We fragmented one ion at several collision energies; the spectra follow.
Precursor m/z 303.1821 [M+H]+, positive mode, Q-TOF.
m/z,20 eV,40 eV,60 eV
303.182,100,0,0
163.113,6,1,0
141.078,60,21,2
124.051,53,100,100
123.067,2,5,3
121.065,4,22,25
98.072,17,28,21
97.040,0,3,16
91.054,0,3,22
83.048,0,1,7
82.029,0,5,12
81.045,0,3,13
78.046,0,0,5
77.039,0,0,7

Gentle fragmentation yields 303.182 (C16H23N4O2+) as the main ion, while stronger fragmentation makes 124.051 (C5H6N3O+) the main ion.
- Formula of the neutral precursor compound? C16H22N4O2
- In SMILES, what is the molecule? COc1cccc(CC(C)(C)NC(=O)c2cnn(C)c2N)c1
